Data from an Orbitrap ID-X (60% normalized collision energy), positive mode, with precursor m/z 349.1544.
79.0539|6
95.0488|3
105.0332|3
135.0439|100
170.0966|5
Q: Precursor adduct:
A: [M+H]+
Q: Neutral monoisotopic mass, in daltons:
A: 348.1474
Q: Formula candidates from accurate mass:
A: C19H22F2N2S (-0.2 ppm), C21H20N2O3 (-0.8 ppm), C17H24F3O2P (+1.5 ppm), C16H20F4N2O2 (+3.0 ppm), C18H21FN2O4 (-4.1 ppm); 31 CHNOPSFCl formulas within 5 ppm
Q: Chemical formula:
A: C21H20N2O3
Q: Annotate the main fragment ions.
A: 170.0966 C12H12N+, 135.0439 C8H7O2+, 95.0488 C6H7O+, 79.0539 C6H7+
Q: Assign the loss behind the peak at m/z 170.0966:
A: C9H9NO3
Q: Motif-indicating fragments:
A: 135.0439 = methylenedioxybenzyl or methoxybenzoyl
Q: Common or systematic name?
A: N-[(2H-1,3-BENZODIOXOL-5-YL)METHYL]-2-[1-(4-METHYLPHENYL)-1H-PYRROL-2-YL]ACETAMIDE
Q: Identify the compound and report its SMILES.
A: Cc1ccc(-n2cccc2CC(=O)NCc2ccc3c(c2)OCO3)cc1
